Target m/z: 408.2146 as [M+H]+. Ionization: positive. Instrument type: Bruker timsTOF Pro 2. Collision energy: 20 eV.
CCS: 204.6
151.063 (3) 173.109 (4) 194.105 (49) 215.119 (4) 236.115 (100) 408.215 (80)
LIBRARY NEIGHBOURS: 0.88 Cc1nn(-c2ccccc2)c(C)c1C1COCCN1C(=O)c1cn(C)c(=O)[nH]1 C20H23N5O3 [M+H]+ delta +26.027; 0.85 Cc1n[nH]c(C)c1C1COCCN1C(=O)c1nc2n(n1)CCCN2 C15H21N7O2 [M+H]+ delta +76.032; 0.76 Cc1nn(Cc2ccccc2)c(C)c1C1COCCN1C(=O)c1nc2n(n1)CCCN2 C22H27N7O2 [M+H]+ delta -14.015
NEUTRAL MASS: 407.2070
FORMULA: C21H25N7O2
FRAGMENTS: 236.115 C10H14N5O2+, 215.119 C13H15N2O+, 194.105 C8H12N5O+, 173.109 C11H13N2+, 151.063 C6H7N4O+
GROUPS: amide, benzene ring, morpholine, pyrazole
SMILES: Cc1nn(-c2ccccc2)c(C)c1C1COCCN1C(=O)c1nc2n(n1)CCCN2
